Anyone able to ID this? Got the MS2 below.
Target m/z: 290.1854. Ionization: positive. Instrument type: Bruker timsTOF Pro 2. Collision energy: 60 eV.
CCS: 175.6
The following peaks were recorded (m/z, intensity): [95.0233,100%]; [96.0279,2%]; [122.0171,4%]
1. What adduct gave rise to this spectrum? [M+H-H2O]+
2. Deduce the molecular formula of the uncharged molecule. C16H25N3O3
3. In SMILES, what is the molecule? O=C(NC(C(=O)O)C(C)(C)C)c1cnn(C2CCCCC2)c1
4. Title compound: 2-[(1-cyclohexyl-1H-pyrazol-4-yl)formamido]-3,3-dimethylbutanoic acid
